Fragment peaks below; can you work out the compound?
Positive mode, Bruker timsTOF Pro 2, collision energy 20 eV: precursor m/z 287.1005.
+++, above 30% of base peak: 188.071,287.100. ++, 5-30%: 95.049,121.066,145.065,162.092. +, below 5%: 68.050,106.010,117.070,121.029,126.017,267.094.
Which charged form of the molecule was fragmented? [M+H]+. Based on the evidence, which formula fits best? C13H13F3N2O2. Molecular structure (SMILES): N#CCCCOc1ccc(C(=O)NCC(F)(F)F)cc1.
